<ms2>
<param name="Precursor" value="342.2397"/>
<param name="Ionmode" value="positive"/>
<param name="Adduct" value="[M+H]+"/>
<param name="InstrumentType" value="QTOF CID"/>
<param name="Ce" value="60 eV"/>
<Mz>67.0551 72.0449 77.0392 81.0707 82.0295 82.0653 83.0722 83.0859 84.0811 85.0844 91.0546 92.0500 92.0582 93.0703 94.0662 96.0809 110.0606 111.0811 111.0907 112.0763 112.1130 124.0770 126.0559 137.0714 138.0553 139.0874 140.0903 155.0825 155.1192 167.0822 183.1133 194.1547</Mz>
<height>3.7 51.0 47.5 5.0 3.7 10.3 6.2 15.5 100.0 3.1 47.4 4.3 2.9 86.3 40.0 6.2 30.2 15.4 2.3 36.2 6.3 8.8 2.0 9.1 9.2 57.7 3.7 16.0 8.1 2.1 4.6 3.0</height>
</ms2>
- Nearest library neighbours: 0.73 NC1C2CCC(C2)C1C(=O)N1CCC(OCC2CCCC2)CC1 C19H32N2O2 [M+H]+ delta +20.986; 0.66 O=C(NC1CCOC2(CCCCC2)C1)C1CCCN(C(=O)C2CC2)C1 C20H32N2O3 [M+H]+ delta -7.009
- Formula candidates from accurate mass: C17H31N3O4 (+2.8 ppm), C15H28FN7O (-4.4 ppm), C22H31NO2 (-9.0 ppm); 20 CHNOPSFCl formulas within 10 ppm
- Which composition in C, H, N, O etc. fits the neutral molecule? C17H31N3O4
- Formula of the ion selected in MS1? C17H32N3O4+
- Any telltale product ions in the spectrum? 84.0811 = tetrahydropyridinium (piperidine type)
- Substructures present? ester, amide, methoxy, urea, piperidine
- Top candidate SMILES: COC(=O)C(CNC(=O)C1CCCN(C(=O)N(C)C)C1)CC(C)C
